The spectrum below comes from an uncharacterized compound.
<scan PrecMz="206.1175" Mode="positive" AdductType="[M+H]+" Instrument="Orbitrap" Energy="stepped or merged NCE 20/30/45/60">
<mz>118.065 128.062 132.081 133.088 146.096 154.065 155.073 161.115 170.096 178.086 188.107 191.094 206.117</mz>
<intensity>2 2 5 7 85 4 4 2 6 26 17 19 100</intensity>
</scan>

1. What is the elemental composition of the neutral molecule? C12H15NO2
2. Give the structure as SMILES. OC(=O)Cc1ccc2c(c1)CCCN2C
